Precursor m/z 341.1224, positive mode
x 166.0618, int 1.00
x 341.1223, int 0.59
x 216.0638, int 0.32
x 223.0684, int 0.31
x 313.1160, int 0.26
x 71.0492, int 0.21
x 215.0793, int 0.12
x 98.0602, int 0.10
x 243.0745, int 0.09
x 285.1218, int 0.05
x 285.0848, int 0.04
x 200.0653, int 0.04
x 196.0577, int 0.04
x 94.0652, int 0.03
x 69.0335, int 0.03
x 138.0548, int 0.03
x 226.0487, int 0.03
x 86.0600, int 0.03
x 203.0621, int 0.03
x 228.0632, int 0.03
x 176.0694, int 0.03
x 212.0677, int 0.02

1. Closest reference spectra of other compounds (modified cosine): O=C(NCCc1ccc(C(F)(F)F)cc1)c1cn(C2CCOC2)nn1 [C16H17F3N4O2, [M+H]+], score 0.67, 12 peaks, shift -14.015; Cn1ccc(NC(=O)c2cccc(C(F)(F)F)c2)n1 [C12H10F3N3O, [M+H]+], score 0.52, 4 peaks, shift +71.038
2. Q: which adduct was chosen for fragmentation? [M+H]+
3. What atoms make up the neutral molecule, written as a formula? C15H15F3N4O2
4. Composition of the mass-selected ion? C15H16F3N4O2+
5. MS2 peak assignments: 166.0618 C7H8N3O2+, 71.0492 C4H7O+, 69.0335 C4H5O+
6. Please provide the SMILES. O1CCC(n2cc(C(=O)Nc3cc(C(F)(F)F)ccc3C)nn2)C1
7. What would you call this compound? N-[2-methyl-5-(trifluoromethyl)phenyl]-1-(oxolan-3-yl)-1H-1,2,3-triazole-4-carboxamide
8. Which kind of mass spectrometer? Bruker timsTOF Pro 2
9. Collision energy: 20 eV
10. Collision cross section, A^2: 168.2
